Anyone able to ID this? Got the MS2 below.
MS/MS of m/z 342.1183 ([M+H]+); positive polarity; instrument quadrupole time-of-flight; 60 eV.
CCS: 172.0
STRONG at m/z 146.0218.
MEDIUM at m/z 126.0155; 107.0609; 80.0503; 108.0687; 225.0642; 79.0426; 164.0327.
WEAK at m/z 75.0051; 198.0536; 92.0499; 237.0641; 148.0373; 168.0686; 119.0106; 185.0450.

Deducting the [M+H]+ adduct from the precursor gives 342.1183 - 1.0073 = 341.1110 Da.
Mass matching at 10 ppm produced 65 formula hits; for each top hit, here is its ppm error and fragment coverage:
C11H15F4N5O3 -0.2 ppm, 100%
C10H24N5O2PS2 +0.4 ppm, 100%
C10H16N9O3P -1.0 ppm, 100%
C14H14F3N5O2 +3.1 ppm, 100%
C16H15N5O4 -4.0 ppm, 100%
Equal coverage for C14H14F3N5O2 and C16H15N5O4 in the MS/MS; the formula we report is C14H14F3N5O2 (+3.1 ppm, RDBE 9).
Main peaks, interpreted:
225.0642 C11H8F3N2+, loss of C3H7N3O2
146.0218 C6H3F3N+, loss of C8H12N4O2
126.0155 C6H2F2N+, loss of C8H13FN4O2
107.0609 C6H7N2+, loss of C8H8F3N3O2
92.0499 C6H6N+, loss of C8H9F3N4O2
Annotated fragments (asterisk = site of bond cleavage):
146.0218 *c1ccc(C(F)(F)F)cn1
Answer: C14H14F3N5O2, COC1CN(C(=O)c2ccc(C(F)(F)F)cn2)CC1c1c[nH]nn1
